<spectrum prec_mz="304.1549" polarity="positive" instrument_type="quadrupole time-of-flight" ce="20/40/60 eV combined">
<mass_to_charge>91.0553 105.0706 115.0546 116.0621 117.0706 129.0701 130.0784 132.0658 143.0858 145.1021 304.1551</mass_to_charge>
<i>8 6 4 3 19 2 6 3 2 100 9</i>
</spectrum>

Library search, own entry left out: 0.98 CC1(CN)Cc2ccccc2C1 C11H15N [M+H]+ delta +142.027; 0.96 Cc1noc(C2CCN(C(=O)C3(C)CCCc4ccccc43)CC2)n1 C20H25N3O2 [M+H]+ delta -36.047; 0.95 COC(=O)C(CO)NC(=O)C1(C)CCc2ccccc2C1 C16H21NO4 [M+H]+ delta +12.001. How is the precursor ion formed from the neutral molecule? [M+H]+. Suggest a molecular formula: C17H21NO4. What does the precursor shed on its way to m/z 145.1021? C6H9NO4. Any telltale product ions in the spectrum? 91.0553 = benzyl/tropylium. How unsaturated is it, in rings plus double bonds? 8. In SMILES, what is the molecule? CC1(C(=O)N2CCOC(C(=O)O)C2)CCCc2ccccc21.
